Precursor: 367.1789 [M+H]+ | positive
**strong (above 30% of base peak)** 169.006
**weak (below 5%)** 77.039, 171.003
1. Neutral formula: C19H27ClN2O3
2. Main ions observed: 169.006 C8H6ClO2+
3. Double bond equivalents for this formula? 7
4. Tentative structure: CC(C)C(C)NC(=O)C1CCN(Cc2cc(Cl)c3c(c2)OCO3)CC1
5. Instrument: Bruker timsTOF Pro 2
6. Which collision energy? 40 eV
7. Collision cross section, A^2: 191.0
